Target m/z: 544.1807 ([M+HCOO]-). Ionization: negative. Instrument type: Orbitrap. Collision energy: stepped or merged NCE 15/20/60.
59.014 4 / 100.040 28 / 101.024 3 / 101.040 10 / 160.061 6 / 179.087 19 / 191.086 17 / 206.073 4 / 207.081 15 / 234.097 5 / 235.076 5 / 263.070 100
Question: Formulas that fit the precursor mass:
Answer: C16H34F4N5O2PS2 (-0.5 ppm), C32H31Cl2N (-1.7 ppm), C18H30F5NO9 (-3.2 ppm), C15H33F3N5O6PS (-3.3 ppm), C26H29NO9 (-3.5 ppm); 161 CHNOPSFCl formulas within 5 ppm
Question: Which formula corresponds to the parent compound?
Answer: C26H29NO9
Question: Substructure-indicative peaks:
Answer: 59.014 = acetate or sugar cross-ring ion
Question: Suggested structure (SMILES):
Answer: COCC1OC(OC2OC(=O)C(C(O)c3ccccc3)=C2c2ccccc2)C(NC(C)=O)C(O)C1O
